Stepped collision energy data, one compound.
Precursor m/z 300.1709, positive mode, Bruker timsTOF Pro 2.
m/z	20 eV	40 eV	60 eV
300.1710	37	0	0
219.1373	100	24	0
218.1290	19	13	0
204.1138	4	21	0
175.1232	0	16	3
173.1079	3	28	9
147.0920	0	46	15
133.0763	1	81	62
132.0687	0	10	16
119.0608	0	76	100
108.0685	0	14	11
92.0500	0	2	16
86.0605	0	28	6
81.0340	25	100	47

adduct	[M+H]+
fragments	218.1290 C12H16N3O+, 204.1138 C11H14N3O+, 175.1232 C11H15N2+, 173.1079 C11H13N2+, 147.0920 C9H11N2+, 133.0763 C8H9N2+, 132.0687 C8H8N2+, 119.0608 C7H7N2+
formula	C17H21N3O2
name	1-(2-{[(furan-2-yl)methyl]amino}phenyl)piperidine-4-carboxamide
smiles	c1ccc(NCc2ccco2)c(N2CCC(C(N)=O)CC2)c1
